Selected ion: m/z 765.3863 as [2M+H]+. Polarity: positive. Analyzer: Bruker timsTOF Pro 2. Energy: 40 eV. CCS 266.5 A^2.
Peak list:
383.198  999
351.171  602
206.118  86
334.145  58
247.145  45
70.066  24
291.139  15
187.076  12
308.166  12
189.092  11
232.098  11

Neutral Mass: 382.1893
Formula: C22H26N2O4
Precursor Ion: C44H53N4O8+
Fragments: 383.198 C22H27N2O4+, 351.171 C21H23N2O3+, 206.118 C12H16NO2+
Diagnostic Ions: 70.066 = pyrrolinium (proline/pyrrolidine immonium)
Smiles: COCc1cccc(CNC(=O)N2CCCC2c2cccc3c2OCCO3)c1
